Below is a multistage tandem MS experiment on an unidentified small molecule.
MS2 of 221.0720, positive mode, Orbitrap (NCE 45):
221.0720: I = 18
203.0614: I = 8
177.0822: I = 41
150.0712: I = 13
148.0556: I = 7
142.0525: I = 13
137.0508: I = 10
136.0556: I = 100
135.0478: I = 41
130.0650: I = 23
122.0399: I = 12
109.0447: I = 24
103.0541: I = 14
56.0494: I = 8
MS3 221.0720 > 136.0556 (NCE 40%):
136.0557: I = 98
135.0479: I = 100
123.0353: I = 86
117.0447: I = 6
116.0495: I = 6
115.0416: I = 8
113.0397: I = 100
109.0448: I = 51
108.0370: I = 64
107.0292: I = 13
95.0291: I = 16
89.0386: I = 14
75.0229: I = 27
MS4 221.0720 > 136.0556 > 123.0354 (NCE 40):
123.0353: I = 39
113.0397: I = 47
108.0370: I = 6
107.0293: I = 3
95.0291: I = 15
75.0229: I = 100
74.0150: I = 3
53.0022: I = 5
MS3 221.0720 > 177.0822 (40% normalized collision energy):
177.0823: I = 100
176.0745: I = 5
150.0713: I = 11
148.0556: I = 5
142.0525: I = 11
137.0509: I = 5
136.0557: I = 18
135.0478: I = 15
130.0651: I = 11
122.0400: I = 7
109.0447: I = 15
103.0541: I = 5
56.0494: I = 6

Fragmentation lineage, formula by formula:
C11H10FN2O2+ -(CO2)-> C10H10FN2+
{"adduct": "[M+H]+", "formula": "C11H9FN2O2", "smiles": "Cc1c(C(=O)O)cnn1-c1ccccc1F"}
